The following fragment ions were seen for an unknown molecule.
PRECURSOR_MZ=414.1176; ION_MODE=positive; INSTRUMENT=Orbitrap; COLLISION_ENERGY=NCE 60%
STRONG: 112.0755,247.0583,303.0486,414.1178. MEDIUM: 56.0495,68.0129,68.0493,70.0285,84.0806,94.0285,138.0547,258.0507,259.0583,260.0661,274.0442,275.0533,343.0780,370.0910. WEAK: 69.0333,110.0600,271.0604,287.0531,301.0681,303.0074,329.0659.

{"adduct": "[M+H]+", "formula": "C25H19NO3S", "groups": "aniline nitrogen; benzene ring; morpholine; thiophene", "smiles": "O1CCN(c2cc(=O)c3cccc(-c4cccc5c4sc4ccccc45)c3o2)CC1"}
